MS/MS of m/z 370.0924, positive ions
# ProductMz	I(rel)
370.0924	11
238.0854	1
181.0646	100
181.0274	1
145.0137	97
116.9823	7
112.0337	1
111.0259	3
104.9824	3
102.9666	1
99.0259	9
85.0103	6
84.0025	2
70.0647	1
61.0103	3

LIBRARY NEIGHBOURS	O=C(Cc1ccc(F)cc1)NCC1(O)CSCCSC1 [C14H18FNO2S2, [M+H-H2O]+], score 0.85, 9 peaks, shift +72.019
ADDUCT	[M+H-H2O]+
FORMULA	C20H21NO3S2
FRAGMENTS	181.0646 C13H9O+; 145.0137 C6H9S2+; 99.0259 C5H7S+
RDBE	11
SMILES	O=C(NCC1(O)CSCCSC1)C1c2ccccc2Oc2ccccc21
INSTRUMENT	Orbitrap ID-X
COLLISION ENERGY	NCE 20/30/60 merged
